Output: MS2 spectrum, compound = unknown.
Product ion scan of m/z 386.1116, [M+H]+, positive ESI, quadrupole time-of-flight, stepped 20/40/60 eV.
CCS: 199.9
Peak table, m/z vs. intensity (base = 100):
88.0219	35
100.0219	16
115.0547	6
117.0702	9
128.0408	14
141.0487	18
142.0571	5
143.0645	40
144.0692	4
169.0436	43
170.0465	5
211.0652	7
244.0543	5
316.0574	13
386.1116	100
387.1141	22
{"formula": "C18H19N5OS2", "smiles": "Cc1nc(N(C)C)sc1C(=O)Nc1nnc(C2(c3ccccc3)CC2)s1"}
